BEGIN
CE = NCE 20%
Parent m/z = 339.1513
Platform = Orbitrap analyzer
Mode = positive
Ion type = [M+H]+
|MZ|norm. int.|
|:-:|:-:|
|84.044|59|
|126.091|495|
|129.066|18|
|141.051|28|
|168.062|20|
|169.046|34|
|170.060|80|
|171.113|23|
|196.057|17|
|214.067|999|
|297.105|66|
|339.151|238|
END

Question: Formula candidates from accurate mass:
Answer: C17H20F2N2O3 (-0.5 ppm), C12H21ClF2N6O (+2.0 ppm), C11H21F2N6O2P (+2.5 ppm), C10H17F3N8O2 (+4.0 ppm); 29 CHNOPSFCl formulas within 5 ppm
Question: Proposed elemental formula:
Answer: C17H20F2N2O3
Question: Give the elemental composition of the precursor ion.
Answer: C17H21F2N2O3+
Question: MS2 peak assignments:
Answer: 297.105 C14H15F2N2O3+; 214.067 C10H10F2NO2+; 126.091 C7H12NO+
Question: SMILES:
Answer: CC(C)N1C(=O)CCC1C(=O)NC1(c2c(F)cccc2F)COC1
